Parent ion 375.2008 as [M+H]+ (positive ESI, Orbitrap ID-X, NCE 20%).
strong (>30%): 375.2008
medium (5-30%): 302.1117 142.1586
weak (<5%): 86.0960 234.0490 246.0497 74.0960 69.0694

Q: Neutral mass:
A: 374.1940
Q: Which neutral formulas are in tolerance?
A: C10H25F3N10S (-0.3 ppm), C20H27FN4S (-1.4 ppm), C14H27ClN8O2 (-2.7 ppm), C17H33F3OS2 (+2.8 ppm), C20H24F2N4O (+4.6 ppm); 32 CHNOPSFCl formulas within 5 ppm
Q: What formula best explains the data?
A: C20H27FN4S
Q: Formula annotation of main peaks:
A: 302.1117 C16H17FN3S+, 142.1586 C9H20N+
Q: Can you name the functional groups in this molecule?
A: tertiary amine; nitrile; thioether; benzene ring; pyridine; aryl fluoride
Q: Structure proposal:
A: CCN(CC)CCCC(C)Nc1c(C#N)c(SC)nc2ccc(F)cc12
